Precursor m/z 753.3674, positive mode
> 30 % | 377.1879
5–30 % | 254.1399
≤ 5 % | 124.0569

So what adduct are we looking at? [2M+H]+. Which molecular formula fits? C20H25FN2O4. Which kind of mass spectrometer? Bruker timsTOF Pro 2. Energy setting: 40 eV. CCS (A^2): 264.7.
